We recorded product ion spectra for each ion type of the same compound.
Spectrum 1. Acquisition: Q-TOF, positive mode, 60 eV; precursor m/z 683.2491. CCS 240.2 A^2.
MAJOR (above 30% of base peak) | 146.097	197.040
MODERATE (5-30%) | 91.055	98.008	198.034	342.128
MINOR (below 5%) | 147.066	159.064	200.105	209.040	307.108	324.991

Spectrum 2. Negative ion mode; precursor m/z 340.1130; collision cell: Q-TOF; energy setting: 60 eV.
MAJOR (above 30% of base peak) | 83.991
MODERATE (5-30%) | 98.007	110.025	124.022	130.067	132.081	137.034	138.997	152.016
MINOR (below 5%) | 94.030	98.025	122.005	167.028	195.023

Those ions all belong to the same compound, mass 341.1209 from 683.2491 as [2M+H]+, 341.1203 from 340.1130 as [M-H]-.
Elemental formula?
C18H19N3O2S
For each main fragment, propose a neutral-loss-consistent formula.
from the [M-H]- precursor, 152.016 C7H6NOS-, 138.997 C5H3N2OS-, 110.025 C5H4NO2-, 98.007 C4H4NS-, 83.991 C3H2NS-
Annotation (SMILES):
C(NC(=O)C1CC(=O)N(c2ccc3c(c2)CCC3)C1)c1nccs1
